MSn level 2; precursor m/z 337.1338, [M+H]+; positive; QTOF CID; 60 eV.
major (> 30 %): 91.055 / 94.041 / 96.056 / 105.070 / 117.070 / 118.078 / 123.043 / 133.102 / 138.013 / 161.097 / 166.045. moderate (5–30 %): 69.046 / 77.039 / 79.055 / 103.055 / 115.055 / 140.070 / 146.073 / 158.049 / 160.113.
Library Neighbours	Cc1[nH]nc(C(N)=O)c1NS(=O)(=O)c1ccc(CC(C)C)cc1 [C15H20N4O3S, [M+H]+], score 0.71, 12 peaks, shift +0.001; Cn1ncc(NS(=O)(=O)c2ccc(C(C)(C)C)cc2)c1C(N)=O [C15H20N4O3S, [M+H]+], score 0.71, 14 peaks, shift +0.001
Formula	C15H20N4O3S
Precursor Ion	C15H21N4O3S+
Fragments	133.102 C10H13+, 118.078 C9H10+, 117.070 C9H9+, 115.055 C9H7+, 96.056 C4H6N3+, 94.041 C4H4N3+, 79.055 C6H7+, 77.039 C6H5+
Groups	amide; sulfonamide; benzene ring; pyrazole
Name	4-(4-tert-butylbenzenesulfonamido)-1-methyl-1H-pyrazole-3-carboxamide
Smiles	Cn1cc(NS(=O)(=O)c2ccc(C(C)(C)C)cc2)c(C(N)=O)n1
